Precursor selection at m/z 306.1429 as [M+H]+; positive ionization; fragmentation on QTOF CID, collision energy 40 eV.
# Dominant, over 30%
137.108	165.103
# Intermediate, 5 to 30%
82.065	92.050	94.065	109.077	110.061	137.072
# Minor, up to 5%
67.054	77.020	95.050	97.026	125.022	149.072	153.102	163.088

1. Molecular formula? C13H18F3N3O2
2. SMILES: CCc1n[nH]c(=O)c(CNC(=O)C(C)C(F)(F)F)c1CC
